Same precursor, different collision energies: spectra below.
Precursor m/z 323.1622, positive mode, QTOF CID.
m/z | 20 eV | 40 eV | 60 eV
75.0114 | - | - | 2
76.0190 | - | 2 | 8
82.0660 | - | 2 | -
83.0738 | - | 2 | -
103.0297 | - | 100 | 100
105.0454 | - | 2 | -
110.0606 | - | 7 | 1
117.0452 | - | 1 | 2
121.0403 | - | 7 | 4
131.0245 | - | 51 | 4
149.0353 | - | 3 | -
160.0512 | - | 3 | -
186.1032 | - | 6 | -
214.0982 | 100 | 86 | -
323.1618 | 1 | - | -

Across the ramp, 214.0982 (C12H12N3O+) is the base peak at the low end and 103.0297 (C6H3N2+) at the high end.
1. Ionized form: [M+H]+
2. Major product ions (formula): 214.0982 C12H12N3O+, 131.0245 C7H3N2O+, 103.0297 C6H3N2+
3. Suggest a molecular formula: C17H18N6O
4. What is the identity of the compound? 6-[(2S)-2-[(4-cyclopropyl-1H-1,2,3-triazol-1-yl)methyl]pyrrolidine-1-carbonyl]pyridine-3-carbonitrile
5. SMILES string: N#Cc1ccc(C(=O)N2CCCC2Cn2cc(C3CC3)nn2)nc1
